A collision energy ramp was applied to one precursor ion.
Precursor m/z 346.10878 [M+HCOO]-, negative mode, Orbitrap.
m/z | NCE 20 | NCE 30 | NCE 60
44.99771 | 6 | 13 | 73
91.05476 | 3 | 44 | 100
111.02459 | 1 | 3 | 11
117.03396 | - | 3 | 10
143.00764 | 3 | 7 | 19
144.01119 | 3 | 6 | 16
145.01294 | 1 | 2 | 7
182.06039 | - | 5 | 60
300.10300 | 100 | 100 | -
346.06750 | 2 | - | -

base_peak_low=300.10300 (C20H14NO2-); base_peak_high=91.05476 (C7H7-)
Question: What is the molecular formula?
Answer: C20H15NO2
Question: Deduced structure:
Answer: c1ccc2c(c1)oc1cc(NC(=O)Cc3ccccc3)ccc12
